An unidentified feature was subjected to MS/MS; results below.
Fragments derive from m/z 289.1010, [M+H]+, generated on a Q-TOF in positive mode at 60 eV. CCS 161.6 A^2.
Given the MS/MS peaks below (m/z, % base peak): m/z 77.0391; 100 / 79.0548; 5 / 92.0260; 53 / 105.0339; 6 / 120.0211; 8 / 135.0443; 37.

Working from [M+H]+: M = 289.1010 - 1.0073 = 288.0937 Da.
Mass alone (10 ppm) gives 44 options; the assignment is C15H16N2O2S, error +1.6 ppm, RDBE 9.
Observed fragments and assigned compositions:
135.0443 C8H7O2+, loss of C7H10N2S; methylenedioxybenzyl or methoxybenzoyl
120.0211 C7H4O2+, loss of C8H13N2S
105.0339 C7H5O+, loss of C8H12N2OS; benzoyl
92.0260 C6H4O+, loss of C9H13N2OS
79.0548 C6H7+, loss of C9H10N2O2S
77.0391 C6H5+, loss of C9H12N2O2S; phenyl
Thus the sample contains N-cyclopropyl-2-methoxy-N-(4-methyl-1,3-thiazol-2-yl)benzamide (C15H16N2O2S), drawn as C1CC1N(C(=O)c1ccccc1OC)c1nc(C)cs1.
